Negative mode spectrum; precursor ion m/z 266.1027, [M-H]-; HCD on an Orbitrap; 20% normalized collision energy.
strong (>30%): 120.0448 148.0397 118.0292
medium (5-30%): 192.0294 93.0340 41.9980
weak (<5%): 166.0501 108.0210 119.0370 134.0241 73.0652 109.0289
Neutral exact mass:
267.1107
Precursor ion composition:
C13H16NO5-
Assignment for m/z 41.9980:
CNO-
Are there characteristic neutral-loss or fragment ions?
41.9980 = cyanate
Deduce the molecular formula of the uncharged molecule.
C13H17NO5
What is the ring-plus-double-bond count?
6
2D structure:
CC(C)(C)OC(=O)NC(C(=O)O)c1ccc(O)cc1
